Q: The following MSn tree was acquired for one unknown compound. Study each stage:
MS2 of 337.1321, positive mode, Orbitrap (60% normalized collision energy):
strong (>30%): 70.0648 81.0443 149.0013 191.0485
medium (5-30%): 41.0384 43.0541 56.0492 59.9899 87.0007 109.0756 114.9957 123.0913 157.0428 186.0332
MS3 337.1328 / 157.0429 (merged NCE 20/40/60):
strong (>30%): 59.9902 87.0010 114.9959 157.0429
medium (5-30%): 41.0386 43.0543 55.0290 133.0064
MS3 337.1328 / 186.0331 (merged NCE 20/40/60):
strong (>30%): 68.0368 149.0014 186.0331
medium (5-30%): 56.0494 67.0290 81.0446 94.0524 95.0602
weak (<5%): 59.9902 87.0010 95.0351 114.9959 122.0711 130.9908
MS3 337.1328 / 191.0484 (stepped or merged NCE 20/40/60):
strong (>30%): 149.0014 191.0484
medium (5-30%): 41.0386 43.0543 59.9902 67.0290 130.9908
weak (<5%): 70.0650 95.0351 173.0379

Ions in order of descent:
C15H21N4O3S+, minus C9H12N2O2 gives C6H9N2OS+
C15H21N4O3S+, minus C9H13NO gives C6H8N3O2S+
Adduct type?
[M+H]+
Candidate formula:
C15H20N4O3S
Elucidated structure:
c1(OC2CN(S(=O)(=O)c3cn(C(C)C)cn3)C2)ccnc(C)c1
